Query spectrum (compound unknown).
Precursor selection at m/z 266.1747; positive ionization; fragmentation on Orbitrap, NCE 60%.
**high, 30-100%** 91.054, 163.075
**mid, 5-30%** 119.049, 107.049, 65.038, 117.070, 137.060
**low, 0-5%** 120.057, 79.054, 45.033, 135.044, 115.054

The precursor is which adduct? [M+H]+. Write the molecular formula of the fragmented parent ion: C15H24NO3+. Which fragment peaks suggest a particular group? 91.054 = benzyl/tropylium. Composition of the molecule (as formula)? C15H23NO3. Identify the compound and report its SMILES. c1(C(C)NCC(O)C(C)C)ccc2c(c1)OCCO2.
